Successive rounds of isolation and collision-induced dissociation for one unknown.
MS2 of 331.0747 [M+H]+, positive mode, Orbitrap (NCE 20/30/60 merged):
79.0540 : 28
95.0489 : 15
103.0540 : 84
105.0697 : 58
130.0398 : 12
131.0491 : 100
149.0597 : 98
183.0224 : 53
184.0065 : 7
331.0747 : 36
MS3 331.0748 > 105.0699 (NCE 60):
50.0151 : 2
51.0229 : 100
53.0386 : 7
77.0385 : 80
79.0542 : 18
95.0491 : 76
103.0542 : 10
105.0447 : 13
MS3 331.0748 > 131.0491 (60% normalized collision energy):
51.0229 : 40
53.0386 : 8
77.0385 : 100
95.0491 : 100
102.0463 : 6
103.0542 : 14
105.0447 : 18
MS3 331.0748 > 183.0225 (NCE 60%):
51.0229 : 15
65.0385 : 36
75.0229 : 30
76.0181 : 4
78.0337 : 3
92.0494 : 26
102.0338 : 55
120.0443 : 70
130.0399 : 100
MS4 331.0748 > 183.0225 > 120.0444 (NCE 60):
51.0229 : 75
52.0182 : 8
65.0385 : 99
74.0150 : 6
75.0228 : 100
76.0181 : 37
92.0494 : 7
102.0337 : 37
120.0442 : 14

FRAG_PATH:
C16H15N2O4S+ -(C8H6N2O4S)-> C8H9+
C16H15N2O4S+ -(C7H8N2O3S)-> C9H7O+
C16H15N2O4S+ -(C9H8O2)-> C7H7N2O2S+
Based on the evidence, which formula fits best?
C16H14N2O4S
Suggested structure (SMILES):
N#Cc1ccccc1S(=O)(=O)NCCc1cccc(C(=O)O)c1
